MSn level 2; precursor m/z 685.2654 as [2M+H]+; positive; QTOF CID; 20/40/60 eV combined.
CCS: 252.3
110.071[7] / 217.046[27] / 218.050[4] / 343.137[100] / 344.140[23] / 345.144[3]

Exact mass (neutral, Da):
342.1292
Chemical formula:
C18H16F2N4O
Any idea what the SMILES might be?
Cc1nnc(CNC(=O)c2ccc(-c3ccc(F)cc3)cc2F)n1C
